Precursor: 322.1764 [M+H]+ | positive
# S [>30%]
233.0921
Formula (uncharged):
C16H23N3O4
Determine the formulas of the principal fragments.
233.0921 C12H13N2O3+
SMILES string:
COc1cc(CNC(C)(C)CO)ccc1OCc1nc(C)no1
Instrument:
Orbitrap ID-X
Which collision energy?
20% (normalized)
